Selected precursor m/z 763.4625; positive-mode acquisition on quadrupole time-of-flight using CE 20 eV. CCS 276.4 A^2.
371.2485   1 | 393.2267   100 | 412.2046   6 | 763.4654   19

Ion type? [2M+Na]+. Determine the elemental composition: C21H30N4O2.
